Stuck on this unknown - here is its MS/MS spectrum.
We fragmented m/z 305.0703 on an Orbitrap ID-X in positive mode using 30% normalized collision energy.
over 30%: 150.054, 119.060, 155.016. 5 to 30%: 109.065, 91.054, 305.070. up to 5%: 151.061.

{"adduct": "[M+H]+", "neutral_mass": "304.0630", "precursor_ion": "C13H13N4O3S+", "formula": "C13H12N4O3S", "rdbe": "10", "smiles": "Cc1ccc(S(=O)(=O)n2nc(-c3ccco3)nc2N)cc1"}
